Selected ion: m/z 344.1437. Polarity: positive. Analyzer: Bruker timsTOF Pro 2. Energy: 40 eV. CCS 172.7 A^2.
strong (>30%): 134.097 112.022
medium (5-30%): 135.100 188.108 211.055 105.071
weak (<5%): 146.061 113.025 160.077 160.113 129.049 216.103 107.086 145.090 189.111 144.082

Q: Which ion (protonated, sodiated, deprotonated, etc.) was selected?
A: [M+H]+
Q: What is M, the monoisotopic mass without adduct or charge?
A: 343.1354
Q: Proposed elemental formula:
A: C18H21N3O2S
Q: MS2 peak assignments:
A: 188.108 C12H14NO+, 146.061 C9H8NO+, 134.097 C9H12N+, 112.022 C5H6NS+, 105.071 C8H9+
Q: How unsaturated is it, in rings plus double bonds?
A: 10
Q: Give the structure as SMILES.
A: Cc1csc(CNC(=O)C2CC(=O)N(c3cccc(C)c3C)C2)n1
